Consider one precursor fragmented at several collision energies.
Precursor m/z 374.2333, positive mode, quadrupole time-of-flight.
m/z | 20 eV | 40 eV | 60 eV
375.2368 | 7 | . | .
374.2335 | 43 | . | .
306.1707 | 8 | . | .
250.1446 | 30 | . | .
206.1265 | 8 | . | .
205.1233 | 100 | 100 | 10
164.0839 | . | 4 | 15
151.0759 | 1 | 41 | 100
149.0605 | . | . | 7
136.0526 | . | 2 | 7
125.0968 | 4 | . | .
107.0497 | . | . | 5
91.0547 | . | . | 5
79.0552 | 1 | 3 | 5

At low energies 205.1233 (C13H17O2+) dominates the spectrum; 151.0759 (C9H11O2+) does so at high energies.
Question: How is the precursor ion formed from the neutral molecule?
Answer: [M+H]+
Question: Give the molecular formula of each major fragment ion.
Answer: 250.1446 C14H20NO3+, 205.1233 C13H17O2+, 164.0839 C10H12O2+, 151.0759 C9H11O2+
Question: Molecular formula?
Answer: C22H31NO4
Question: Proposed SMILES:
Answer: COc1ccc(C2(C(=O)NC3CCOC4(CCC4)C3)CCCC2)cc1OC
